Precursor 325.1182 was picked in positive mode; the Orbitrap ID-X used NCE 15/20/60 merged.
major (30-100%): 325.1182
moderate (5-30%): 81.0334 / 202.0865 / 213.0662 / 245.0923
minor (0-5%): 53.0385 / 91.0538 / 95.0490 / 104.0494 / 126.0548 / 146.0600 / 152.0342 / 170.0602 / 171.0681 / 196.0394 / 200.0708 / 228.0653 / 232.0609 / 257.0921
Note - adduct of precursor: [M+H]+
If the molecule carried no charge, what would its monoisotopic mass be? 324.1110
Formula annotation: C18H16N2O4
Which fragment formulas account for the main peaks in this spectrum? 245.0923 C13H13N2O3+; 213.0662 C12H9N2O2+; 81.0334 C5H5O+
2D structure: COc1cc(=O)n(-c2ccccc2)cc1C(=O)NCc1ccco1
